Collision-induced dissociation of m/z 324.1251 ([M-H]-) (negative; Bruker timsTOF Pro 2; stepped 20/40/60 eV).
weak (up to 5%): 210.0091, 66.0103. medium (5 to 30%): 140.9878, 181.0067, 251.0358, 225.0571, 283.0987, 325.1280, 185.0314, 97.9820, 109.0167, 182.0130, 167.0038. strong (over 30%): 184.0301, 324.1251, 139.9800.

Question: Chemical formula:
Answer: C12H19N7O2S
Question: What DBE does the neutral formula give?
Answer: 7
Question: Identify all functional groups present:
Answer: urea; thioether
Question: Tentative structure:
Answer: Cc1nn2c(SCCNC(=O)NC(C)(C)C)nnc2nc1O
